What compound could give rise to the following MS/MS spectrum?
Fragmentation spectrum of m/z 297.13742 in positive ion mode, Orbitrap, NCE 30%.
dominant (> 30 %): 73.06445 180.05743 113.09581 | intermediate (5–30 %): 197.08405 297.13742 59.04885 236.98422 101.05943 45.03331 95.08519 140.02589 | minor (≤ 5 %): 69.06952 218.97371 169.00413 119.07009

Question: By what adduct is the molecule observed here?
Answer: [M+H]+
Question: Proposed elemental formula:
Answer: C15H21ClN2O2
Question: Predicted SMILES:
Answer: COCC(C)C(=O)NC1CCN(c2ccc(Cl)cc2)C1
